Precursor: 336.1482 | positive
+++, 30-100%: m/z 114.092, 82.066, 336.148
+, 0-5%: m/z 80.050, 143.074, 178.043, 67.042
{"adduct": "[M+H]+", "neutral_mass": "335.1401", "formula": "C17H22ClN3O2", "precursor_ion": "C17H23ClN3O2+", "smiles": "c1cc2[nH]cc(CCNC(=O)C3CC(OC)CN3C)c2cc1Cl", "instrument": "Bruker timsTOF Pro 2", "collision_energy": "20/40/60 eV combined", "ccs": "174.5"}
